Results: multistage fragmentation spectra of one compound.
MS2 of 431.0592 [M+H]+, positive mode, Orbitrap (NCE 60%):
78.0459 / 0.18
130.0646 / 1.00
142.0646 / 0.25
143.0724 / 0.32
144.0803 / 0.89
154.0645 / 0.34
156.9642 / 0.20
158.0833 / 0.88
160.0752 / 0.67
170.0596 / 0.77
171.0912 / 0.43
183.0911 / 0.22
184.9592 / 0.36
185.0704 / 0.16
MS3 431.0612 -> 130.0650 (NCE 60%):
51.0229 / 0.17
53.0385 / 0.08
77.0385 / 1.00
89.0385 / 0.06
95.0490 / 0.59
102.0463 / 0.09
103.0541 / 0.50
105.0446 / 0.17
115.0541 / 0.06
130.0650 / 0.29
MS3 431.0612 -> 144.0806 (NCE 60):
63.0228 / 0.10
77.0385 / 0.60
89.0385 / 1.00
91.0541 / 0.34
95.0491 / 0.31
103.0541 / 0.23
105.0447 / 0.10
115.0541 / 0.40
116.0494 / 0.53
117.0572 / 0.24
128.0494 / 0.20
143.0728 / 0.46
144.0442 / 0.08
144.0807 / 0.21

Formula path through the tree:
C20H20BrN2O4+ -(C11H12BrNO4)-> C9H8N+
C20H20BrN2O4+ -(C10H10BrNO4)-> C10H10N+
{"formula": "C20H19BrN2O4", "smiles": "COC(=O)C(Cc1c[nH]c2ccccc12)NC(=O)COc1ccc(Br)cc1"}
